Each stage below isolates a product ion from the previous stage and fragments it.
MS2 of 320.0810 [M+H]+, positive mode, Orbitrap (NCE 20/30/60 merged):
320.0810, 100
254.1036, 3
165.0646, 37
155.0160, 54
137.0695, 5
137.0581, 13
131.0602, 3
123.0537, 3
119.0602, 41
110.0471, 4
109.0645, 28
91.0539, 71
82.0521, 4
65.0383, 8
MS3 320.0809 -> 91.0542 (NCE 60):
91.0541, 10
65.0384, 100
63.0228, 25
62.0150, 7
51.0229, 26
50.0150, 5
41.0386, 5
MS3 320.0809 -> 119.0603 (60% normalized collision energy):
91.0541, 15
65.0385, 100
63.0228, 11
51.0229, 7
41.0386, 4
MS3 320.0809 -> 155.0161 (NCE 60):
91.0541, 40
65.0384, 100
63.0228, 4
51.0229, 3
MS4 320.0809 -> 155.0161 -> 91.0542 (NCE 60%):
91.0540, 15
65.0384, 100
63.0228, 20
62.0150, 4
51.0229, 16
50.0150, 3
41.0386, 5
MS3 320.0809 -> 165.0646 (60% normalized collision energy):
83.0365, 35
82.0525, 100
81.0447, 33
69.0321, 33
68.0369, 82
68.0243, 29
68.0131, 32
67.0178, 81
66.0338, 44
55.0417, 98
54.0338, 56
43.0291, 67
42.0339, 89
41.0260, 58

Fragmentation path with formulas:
C13H14N5O3S+ -(C6H7N5O3S)-> C7H7+
C13H14N5O3S+ -(C6H7N5O)-> C7H7O2S+ -(O2S)-> C7H7+
C13H14N5O3S+ -(C7H7O2S)-> C6H7N5O+
FORMULA	C13H13N5O3S
SMILES	Cc1ccc(S(=O)(=O)Nc2nc3nc(C)cc(=O)n3[nH]2)cc1
